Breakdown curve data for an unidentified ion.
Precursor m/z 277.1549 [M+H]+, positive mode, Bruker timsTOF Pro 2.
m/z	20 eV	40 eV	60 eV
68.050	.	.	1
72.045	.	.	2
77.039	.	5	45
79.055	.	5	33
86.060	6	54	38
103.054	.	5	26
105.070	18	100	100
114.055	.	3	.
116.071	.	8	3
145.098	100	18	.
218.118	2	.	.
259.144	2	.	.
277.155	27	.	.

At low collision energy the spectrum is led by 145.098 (C6H13N2O2+); at high energy, 105.070 (C8H9+) takes over.
FORMULA	C15H20N2O3
SMILES	CNC(=O)C1CN(C(=O)Cc2cccc(C)c2)CCO1
